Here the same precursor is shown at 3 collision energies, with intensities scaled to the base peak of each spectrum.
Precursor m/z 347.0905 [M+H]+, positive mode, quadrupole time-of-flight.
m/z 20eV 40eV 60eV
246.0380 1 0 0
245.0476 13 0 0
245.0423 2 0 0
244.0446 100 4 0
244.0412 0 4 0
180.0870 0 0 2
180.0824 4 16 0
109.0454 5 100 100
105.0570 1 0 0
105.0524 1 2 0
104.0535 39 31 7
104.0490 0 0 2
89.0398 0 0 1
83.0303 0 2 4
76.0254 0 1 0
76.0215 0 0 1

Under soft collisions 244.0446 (C10H11FNO3S+) leads; under hard collisions 109.0454 (C7H6F+) leads.
- What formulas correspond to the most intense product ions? 244.0446 C10H11FNO3S+; 180.0824 C10H11FNO+; 109.0454 C7H6F+; 104.0535 C4H10NS+
- Chemical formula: C14H19FN2O3S2
- Proposed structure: O=C(Cc1ccc(F)cc1)NCCS(=O)(=O)N1CCSCC1
